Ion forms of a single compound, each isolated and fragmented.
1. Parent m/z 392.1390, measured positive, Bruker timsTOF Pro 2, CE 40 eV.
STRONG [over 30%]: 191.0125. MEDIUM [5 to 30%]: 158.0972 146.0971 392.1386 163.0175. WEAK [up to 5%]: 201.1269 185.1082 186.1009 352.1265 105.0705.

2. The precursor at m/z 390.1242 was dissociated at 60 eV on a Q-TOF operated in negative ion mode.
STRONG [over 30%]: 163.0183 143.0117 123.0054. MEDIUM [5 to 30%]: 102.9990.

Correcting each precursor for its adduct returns 391.1317 from 392.1390 as [M+H]+; 391.1315 from 390.1242 as [M-H]-.
Which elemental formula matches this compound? C20H17F4N3O. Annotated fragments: from the [M+H]+ precursor, 191.0125 C8H3F4O+; 186.1009 C11H12N3+. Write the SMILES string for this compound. FC(F)(F)c1cc(F)ccc1C(=O)Nc1cnn(-c2cc(C)ccc2C)c1C.
